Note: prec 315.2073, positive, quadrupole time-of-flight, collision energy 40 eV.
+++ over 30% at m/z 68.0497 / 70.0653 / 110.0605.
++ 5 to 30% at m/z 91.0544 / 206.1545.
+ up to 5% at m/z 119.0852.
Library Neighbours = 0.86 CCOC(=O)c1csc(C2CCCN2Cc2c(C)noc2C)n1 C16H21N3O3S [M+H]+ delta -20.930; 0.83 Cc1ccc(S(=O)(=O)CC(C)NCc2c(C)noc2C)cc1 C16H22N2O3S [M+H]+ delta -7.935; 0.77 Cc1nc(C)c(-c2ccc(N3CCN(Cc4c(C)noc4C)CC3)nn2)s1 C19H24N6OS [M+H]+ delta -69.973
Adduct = [M+H]+
Candidate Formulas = C19H26N2O2 (+1.9 ppm), C9H24F2N8O2 (+3.2 ppm), C14H27ClN6 (+4.6 ppm); 18 CHNOPSFCl formulas within 10 ppm
Formula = C19H26N2O2
Diagnostic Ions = 91.0544 = benzyl/tropylium; 70.0653 = pyrrolinium (proline/pyrrolidine immonium)
Groups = tertiary amine; benzene ring; pyrrolidine
Smiles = Cc1noc(C)c1CN1CCC(OCCCc2ccccc2)C1
